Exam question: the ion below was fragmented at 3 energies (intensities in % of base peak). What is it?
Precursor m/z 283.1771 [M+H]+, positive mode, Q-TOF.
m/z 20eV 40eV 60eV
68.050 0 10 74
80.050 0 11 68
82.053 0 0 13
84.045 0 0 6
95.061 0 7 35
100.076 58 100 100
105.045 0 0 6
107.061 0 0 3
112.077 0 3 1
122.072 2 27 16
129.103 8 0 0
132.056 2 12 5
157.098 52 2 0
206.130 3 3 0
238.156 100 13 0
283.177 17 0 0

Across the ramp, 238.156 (C12H20N3O2+) is the base peak at the low end and 100.076 (C5H10NO+) at the high end.
Major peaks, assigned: 238.156 C12H20N3O2+; 157.098 C7H13N2O2+; 132.056 C7H6N3+; 122.072 C6H8N3+; 100.076 C5H10NO+; 95.061 C5H7N2+; 82.053 C4H6N2+; 80.050 C5H6N+
What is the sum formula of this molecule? C13H22N4O3
Substance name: (2S,4S)-1-[(5-tert-butyl-1,2,4-oxadiazol-3-yl)methyl]-4-methoxypyrrolidine-2-carboxamide
Compound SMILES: COC1CC(C(N)=O)N(Cc2noc(C(C)(C)C)n2)C1
